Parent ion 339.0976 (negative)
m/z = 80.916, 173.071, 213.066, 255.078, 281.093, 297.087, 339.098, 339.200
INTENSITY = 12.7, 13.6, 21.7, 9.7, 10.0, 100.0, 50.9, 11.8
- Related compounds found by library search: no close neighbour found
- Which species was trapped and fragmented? [M-H]-
- Molecular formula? C18H16N2O5
- Assigned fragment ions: 297.087 C16H13N2O4-; 281.093 C16H13N2O3-; 213.066 C12H9N2O2-
- Fragment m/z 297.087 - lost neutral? C2H2O
- Candidate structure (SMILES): Cc1cc(=O)c(OCC(=O)Nc2ccc3c(C)cc(=O)[nH]c3c2)co1
- MS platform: Orbitrap ID-X
- Energy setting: 20% (normalized)
